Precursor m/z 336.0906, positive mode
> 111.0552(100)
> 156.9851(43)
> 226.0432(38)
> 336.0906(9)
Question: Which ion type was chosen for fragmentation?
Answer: [M+H]+
Question: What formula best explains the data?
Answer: C16H15ClFN3O2
Question: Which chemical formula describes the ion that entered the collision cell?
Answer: C16H16ClFN3O2+
Question: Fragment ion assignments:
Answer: 226.0432 C11H10ClFNO+; 156.9851 C7H3ClFO+; 111.0552 C5H7N2O+
Question: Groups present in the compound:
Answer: amide; benzene ring; pyrrolidine; pyrimidine; aryl fluoride; aryl chloride
Question: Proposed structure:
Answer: Cc1nccc(OC2CCN(C(=O)c3c(F)cccc3Cl)C2)n1
Question: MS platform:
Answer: Orbitrap ID-X
Question: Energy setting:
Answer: NCE 20
